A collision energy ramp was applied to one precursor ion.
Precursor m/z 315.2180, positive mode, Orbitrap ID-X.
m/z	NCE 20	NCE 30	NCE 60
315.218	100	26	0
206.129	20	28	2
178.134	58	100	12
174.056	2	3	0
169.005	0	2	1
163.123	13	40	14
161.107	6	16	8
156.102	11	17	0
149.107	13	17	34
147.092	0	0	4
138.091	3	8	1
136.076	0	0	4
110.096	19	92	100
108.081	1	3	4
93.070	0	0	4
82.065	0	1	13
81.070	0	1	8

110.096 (C7H12N+) becomes the base peak at high energy, while 315.218 (C18H27N4O+) holds that role at low energy.
adduct: [M+H]+
fragments: 206.129 C11H16N3O+; 178.134 C10H16N3+; 163.123 C10H15N2+; 161.107 C10H13N2+; 149.107 C9H13N2+; 110.096 C7H12N+; 82.065 C5H8N+
formula: C18H26N4O
smiles: c1cc2c(c(N(C)C)n1)CN(C(=O)C13CCCC1NCC3)CC2
